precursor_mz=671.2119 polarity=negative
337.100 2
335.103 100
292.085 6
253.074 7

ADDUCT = [2M-H]-
FORMULA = C14H17ClN6O2
FRAGMENTS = 335.103 C14H16ClN6O2-
SMILES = c1(OC2CCCCC2)ncc(C(=O)NCc2nnn[nH]2)cc1Cl
INSTRUMENT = Bruker timsTOF Pro 2
COLLISION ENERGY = stepped 20/40/60 eV
CCS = 271.6
